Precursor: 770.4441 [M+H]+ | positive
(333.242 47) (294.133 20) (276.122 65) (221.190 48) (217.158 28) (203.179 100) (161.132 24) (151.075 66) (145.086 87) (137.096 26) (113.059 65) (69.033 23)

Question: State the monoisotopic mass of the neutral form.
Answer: 769.4401
Question: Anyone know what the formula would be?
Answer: C43H63NO11
Question: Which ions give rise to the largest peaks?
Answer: 161.132 C12H17+; 151.075 C9H11O2+; 145.086 C7H13O3+; 137.096 C9H13O+; 113.059 C6H9O2+
Question: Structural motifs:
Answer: lactone; alcohol; methoxy
Question: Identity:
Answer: selamectin
Question: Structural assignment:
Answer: COC1CC(OC2C(C)=CCC3CC(CC4(CCC(C)C(C5CCCCC5)O4)O3)OC(=O)C3C=C(C)C(=NO)C4OCC(=CC=CC2C)C34O)OC(C)C1O
Question: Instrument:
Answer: Orbitrap ID-X
Question: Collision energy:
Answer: 20% (normalized)
